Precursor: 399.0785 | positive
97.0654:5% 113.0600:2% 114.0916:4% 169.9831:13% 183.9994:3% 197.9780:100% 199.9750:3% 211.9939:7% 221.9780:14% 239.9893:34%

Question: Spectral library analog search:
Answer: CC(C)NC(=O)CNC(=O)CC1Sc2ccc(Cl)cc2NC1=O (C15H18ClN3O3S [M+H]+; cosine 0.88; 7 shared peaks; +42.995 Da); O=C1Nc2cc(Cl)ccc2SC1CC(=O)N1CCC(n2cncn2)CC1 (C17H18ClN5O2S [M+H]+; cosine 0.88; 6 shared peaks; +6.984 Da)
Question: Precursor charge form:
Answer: [M+H]+
Question: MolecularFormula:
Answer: C17H19ClN2O5S
Question: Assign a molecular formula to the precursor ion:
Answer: C17H20ClN2O5S+
Question: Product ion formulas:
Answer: 239.9893 C10H7ClNO2S+; 221.9780 C10H5ClNOS+; 197.9780 C8H5ClNOS+
Question: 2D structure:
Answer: c1(Cl)ccc2c(c1)NC(=O)C(CC(=O)NCC1(C(=O)O)CCOCC1)S2
Question: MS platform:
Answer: Bruker timsTOF Pro 2
Question: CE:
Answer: 40 eV
Question: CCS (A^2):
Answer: 194.6
